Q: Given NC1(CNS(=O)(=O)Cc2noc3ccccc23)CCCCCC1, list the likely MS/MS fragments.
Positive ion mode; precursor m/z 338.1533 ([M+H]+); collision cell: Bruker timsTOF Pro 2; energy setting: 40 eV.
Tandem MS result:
Peak m/z|RelativeIntensity
132.0454|100
125.1211|56
109.1019|54
213.0338|16
82.0659|15
81.0703|10
104.0501|10
124.1127|10
